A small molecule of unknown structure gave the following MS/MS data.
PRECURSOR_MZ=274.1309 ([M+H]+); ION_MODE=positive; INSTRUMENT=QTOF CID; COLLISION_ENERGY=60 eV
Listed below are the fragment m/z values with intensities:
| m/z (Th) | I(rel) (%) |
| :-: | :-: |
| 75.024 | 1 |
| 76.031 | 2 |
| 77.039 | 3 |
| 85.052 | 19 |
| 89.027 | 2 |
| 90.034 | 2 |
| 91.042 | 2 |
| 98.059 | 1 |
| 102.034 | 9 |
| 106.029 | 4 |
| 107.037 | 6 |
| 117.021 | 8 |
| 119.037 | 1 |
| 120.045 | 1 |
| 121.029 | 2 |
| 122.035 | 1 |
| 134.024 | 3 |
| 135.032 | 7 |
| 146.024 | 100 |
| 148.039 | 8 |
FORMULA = C13H15N5O2
SMILES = CCCn1nnnc1COc1ccc(C#N)cc1OC
